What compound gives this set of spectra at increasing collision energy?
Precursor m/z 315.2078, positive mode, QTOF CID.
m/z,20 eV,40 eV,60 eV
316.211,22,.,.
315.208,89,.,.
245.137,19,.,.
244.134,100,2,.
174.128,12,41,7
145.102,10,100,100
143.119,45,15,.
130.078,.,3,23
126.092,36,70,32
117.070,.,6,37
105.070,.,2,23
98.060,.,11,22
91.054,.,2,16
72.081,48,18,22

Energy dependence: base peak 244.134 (C15H18NO2+) at low CE -> 145.102 (C11H13+) at high CE.
ADDUCT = [M+H]+
FORMULA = C19H26N2O2
SMILES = O=C(Cc1ccc2c(c1)CCCC2)NCCC(=O)N1CCCC1
